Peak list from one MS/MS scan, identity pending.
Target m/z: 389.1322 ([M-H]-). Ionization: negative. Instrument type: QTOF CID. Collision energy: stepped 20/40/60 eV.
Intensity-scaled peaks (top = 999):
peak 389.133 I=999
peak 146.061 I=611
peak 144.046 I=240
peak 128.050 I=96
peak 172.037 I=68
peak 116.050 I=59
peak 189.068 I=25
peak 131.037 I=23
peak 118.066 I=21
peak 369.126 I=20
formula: C20H20F2N2O4
smiles: COc1ccc(CCNC(=O)C2CC(=O)Nc3ccccc32)cc1OC(F)F
name: N-{2-[3-(difluoromethoxy)-4-methoxyphenyl]ethyl}-2-oxo-1,2,3,4-tetrahydroquinoline-4-carboxamide
